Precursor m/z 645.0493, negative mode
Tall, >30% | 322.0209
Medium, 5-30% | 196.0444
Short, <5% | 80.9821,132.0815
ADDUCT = [2M-H]-
FORMULA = C14H13NO4S2
PRECURSOR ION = C28H25N2O8S4-
RDBE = 9
SMILES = CC1Cc2ccccc2N1S(=O)(=O)c1cc(C(=O)O)cs1
NAME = 5-[(2-methyl-2,3-dihydro-1H-indol-1-yl)sulfonyl]thiophene-3-carboxylic acid
INSTRUMENT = Bruker timsTOF Pro 2
COLLISION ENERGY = 20 eV
CCS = 231.8
